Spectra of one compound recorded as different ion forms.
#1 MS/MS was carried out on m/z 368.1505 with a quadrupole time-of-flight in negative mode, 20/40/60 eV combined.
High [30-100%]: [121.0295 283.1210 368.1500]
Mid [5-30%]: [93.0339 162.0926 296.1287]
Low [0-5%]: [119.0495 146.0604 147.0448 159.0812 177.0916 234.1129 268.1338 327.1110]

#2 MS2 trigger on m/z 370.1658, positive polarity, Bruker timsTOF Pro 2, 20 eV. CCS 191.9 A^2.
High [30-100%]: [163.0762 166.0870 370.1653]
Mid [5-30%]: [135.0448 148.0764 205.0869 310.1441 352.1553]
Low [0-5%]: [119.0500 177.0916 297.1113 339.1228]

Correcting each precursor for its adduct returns 369.1578 from 368.1505 as [M-H]-, 369.1585 from 370.1658 as [M+H]+.
formula: C21H23NO5
fragments: from the [M-H]- precursor, 296.1287 C18H18NO3-, 283.1210 C17H17NO3-, 162.0926 C10H12NO-, 121.0295 C7H5O2-, 93.0339 C6H5O-
name: 4-{[3-(3,4-dihydro-2H-1,5-benzodioxepin-7-yl)-N-methylpropanamido]methyl}benzoic acid
smiles: CN(Cc1ccc(C(=O)O)cc1)C(=O)CCc1ccc2c(c1)OCCCO2
